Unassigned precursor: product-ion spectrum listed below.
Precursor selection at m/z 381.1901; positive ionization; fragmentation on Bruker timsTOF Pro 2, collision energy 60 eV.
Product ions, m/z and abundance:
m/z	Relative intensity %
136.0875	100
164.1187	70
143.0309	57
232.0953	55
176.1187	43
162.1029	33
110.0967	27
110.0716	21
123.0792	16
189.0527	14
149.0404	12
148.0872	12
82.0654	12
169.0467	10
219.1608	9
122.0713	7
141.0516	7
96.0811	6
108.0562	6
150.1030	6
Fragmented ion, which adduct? [M+H]+. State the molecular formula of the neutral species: C19H23F3N4O. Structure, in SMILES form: N1(CCOc2ccccc2C(F)(F)F)CCCC(c2nnc3n2CCC3)C1.
